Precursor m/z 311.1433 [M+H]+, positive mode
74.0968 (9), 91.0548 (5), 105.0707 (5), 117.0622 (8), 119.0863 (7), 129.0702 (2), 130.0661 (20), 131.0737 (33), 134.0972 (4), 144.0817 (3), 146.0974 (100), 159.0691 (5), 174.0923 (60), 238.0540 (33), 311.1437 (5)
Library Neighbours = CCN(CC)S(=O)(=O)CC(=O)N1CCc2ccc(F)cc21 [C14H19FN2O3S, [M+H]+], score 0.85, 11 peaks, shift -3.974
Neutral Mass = 310.1351
Formula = C15H22N2O3S
Neutral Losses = C4H11N (diethylamine) to 238.0540
Diagnostic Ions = 91.0548 = benzyl/tropylium
Smiles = CCN(CC)S(=O)(=O)CC(=O)N1CCc2ccc(C)cc21
Instrument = Bruker timsTOF Pro 2
Collision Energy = stepped 20/40/60 eV
Ccs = 172.5
